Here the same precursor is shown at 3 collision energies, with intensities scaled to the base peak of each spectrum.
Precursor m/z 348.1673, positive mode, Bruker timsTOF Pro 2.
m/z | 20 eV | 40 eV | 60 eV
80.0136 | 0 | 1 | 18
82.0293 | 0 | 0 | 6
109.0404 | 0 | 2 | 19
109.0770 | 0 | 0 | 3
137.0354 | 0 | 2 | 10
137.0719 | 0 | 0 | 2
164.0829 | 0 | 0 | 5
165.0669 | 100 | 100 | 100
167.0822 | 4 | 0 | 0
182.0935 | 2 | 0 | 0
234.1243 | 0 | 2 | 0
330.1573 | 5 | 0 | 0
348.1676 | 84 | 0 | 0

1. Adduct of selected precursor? [M+H]+
2. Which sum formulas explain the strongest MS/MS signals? 165.0669 C8H9N2O2+; 109.0404 C5H5N2O+; 80.0136 C4H2NO+
3. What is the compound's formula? C16H21N5O4
4. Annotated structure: Cc1c(C(=O)NC2COCC2Oc2cnn(C)c2)nn2c1OCCC2
